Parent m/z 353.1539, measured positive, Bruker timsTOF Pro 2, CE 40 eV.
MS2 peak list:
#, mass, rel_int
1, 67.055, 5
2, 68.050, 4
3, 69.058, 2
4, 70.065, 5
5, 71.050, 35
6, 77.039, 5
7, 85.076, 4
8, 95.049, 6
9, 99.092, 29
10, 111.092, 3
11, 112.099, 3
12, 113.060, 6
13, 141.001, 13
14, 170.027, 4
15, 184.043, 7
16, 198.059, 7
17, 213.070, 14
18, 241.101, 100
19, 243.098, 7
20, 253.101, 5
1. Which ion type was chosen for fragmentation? [M+H]+
2. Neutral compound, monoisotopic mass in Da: 352.1457
3. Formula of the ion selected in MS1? C17H25N2O4S+
4. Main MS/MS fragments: 241.101 C11H17N2O2S+, 99.092 C5H11N2+, 71.050 C4H7O+
5. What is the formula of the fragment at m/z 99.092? C5H11N2+
6. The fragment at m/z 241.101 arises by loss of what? C6H8O2
7. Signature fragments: 77.039 = phenyl
8. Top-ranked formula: C17H24N2O4S
9. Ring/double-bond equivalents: 7
10. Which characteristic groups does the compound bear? carboxylic acid; tertiary amine; sulfonamide; benzene ring
11. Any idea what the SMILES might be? O=C(O)CC1(CN2CCCN(S(=O)(=O)c3ccccc3)CC2)CC1
